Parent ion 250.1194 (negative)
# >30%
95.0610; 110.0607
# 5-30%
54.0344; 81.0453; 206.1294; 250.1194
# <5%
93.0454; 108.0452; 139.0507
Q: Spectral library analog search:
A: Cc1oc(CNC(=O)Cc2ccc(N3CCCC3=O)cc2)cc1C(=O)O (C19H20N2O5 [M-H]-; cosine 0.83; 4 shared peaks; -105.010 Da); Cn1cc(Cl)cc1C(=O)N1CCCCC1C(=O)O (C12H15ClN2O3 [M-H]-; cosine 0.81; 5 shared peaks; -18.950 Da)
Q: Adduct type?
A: [M-H]-
Q: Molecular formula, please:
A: C12H17N3O3
Q: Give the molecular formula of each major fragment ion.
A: 206.1294 C11H16N3O-; 110.0607 C6H8NO-; 95.0610 C5H7N2-; 81.0453 C4H5N2-; 54.0344 C3H4N-
Q: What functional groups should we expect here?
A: carboxylic acid, amide, piperidine, pyrazole
Q: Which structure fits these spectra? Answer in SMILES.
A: Cc1cc(C(=O)N2CCCCC2C(=O)O)n(C)n1
Q: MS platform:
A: Orbitrap ID-X
Q: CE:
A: NCE 30%
